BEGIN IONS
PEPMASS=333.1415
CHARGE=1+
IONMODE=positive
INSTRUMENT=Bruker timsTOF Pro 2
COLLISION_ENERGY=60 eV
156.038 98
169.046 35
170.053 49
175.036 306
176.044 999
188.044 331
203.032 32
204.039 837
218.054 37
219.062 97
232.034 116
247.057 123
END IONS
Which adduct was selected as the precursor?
[M+H]+
Anyone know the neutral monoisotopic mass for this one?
332.1336
Empirical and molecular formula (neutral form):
C18H18F2N2O2
Anyone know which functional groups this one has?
amide, methoxy, primary amine, benzene ring, pyrrolidine, aryl fluoride
What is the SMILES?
COc1ccc(-c2ccc(C(=O)N3CCC(N)C3)c(F)c2)c(F)c1
